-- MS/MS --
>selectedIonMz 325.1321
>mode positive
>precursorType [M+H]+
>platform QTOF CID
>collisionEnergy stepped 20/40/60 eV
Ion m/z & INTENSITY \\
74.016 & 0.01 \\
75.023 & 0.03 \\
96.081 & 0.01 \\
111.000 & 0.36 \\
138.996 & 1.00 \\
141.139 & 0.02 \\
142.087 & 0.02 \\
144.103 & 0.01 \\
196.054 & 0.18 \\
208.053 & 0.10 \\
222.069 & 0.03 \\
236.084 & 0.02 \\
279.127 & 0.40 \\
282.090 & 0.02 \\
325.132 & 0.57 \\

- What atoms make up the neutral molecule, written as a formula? C16H21ClN2O3
- Structural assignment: CCC(C(=O)O)N1CCCN(C(=O)c2ccccc2Cl)CC1
- Compound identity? 2-[4-(2-chlorobenzoyl)-1,4-diazepan-1-yl]butanoic acid
